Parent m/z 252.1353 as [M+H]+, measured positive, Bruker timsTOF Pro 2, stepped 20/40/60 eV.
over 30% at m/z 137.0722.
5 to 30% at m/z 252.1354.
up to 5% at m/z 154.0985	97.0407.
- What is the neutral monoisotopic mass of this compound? 251.1270
- Which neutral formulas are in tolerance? C10H22NO4P (-2.5 ppm), C12H17N3O3 (+4.1 ppm), C10H19F2N3S (+5.0 ppm); 9 CHNOPSFCl formulas within 10 ppm
- What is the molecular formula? C12H17N3O3
- SMILES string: O=C(NCc1cc2n(n1)CCCO2)C1CCOC1
